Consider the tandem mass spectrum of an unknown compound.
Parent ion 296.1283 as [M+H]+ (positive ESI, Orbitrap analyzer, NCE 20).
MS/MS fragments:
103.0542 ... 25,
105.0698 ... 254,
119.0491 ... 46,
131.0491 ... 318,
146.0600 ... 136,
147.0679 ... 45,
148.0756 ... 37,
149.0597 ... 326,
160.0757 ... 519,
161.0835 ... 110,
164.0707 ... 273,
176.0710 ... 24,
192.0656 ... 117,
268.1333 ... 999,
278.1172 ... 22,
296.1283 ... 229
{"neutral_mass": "295.1208", "precursor_ion": "C18H18NO3+", "fragments": "268.1333 C17H18NO2+; 160.0757 C10H10NO+; 149.0597 C9H9O2+", "neutral_losses": "CO (carbon monoxide) to 268.1333", "formula": "C18H17NO3", "rdbe": "11", "groups": "carboxylic acid; amide; benzene ring", "smiles": "O=C(O)c1ccc(CCNC(=O)C2Cc3ccccc32)cc1"}
